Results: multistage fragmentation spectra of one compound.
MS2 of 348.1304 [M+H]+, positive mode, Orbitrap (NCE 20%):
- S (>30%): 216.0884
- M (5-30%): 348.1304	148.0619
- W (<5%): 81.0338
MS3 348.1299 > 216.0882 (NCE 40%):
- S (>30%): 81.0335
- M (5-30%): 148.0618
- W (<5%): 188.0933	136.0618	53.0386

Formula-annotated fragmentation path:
C15H18N5O5+ -(C5H8O4)-> C10H10N5O+
Q: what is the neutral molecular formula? C15H17N5O5
Tentative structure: c1ccc(CNc2ncnc3c2ncn3C2OC(CO)C(O)C2O)o1
Compound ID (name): Kinetin riboside
